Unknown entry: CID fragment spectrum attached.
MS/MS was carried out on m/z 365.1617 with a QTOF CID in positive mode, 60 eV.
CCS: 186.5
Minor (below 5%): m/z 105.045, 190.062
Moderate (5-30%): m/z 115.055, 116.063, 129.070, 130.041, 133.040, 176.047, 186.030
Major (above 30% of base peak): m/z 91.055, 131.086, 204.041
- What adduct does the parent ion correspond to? [M+H]+
- Suggest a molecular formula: C20H20N4O3
- What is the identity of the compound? 2-hydroxy-N,5-dimethyl-4-oxo-N-(1,2,3,4-tetrahydronaphthalen-2-yl)-3H,4H-pyrido[2,3-d]pyrimidine-7-carboxamide
- Propose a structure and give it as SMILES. Cc1cc(C(=O)N(C)C2CCc3ccccc3C2)nc2nc(O)[nH]c(=O)c12
